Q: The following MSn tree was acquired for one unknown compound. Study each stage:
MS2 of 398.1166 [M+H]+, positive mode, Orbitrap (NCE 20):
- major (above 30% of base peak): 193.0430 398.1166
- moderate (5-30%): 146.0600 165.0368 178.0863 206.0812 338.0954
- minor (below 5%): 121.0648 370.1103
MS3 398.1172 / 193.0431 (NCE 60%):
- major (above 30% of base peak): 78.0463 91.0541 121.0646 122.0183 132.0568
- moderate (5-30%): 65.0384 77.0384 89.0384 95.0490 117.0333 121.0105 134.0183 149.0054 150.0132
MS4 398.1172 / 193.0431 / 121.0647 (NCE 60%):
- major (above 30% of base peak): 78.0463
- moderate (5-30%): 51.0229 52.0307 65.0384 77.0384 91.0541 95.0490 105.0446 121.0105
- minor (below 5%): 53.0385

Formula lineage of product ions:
C20H20N3O4S+, minus C11H11NO3 gives C9H9N2OS+, minus CN2S gives C8H9O+
Elemental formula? C20H19N3O4S. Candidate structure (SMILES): c1cccc(CC(NC(=O)c2snnc2-c2ccc(OC)cc2)C(=O)OC)c1.
